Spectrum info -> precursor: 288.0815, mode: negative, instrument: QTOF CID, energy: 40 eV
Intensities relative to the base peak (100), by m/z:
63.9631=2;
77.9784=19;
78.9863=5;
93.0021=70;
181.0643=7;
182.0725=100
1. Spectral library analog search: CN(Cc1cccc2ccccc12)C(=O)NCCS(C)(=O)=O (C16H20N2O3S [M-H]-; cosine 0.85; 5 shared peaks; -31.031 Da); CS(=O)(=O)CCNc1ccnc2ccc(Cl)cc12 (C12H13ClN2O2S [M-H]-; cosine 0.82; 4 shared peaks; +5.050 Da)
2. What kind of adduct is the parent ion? [M-H]-
3. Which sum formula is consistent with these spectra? C14H15N3O2S
4. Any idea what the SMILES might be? Cc1cccc2c(NCCS(C)(=O)=O)c(C#N)cnc12
